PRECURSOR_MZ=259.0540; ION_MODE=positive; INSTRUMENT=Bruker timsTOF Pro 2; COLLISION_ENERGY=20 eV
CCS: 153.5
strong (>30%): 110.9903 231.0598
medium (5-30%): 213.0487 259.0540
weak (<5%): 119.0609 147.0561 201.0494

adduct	[M+H]+
fragments	231.0598 C12H11N2OS+; 213.0487 C12H9N2S+; 110.9903 C5H3OS+
neutral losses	CO (carbon monoxide) to 231.0598
formula	C13H10N2O2S
groups	amide; lactam; benzene ring; thiophene
smiles	O=C1CN(C(=O)c2cccs2)c2ccccc2N1
